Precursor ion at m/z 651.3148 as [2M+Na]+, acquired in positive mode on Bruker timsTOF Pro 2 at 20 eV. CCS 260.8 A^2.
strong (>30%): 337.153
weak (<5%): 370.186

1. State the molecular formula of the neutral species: C18H22N2O3
